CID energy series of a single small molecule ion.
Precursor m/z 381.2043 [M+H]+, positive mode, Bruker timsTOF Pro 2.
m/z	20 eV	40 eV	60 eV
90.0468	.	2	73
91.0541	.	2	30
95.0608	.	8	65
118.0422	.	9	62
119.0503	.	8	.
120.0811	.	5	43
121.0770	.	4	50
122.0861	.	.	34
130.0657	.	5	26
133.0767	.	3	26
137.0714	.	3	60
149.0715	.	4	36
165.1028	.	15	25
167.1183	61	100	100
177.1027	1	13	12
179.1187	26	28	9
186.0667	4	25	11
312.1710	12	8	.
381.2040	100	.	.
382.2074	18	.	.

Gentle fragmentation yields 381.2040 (C20H25N6O2+) as the main ion, while stronger fragmentation makes 167.1183 (C9H15N2O+) the main ion.
fragments: 312.1710 C18H22N3O2+, 186.0667 C10H8N3O+, 179.1187 C10H15N2O+, 177.1027 C10H13N2O+, 167.1183 C9H15N2O+, 165.1028 C9H13N2O+, 149.0715 C8H9N2O+, 137.0714 C7H9N2O+
formula: C20H24N6O2
smiles: Cn1nccc1C1OCCCC1CNC(=O)c1ccc(Cn2ccnn2)cc1
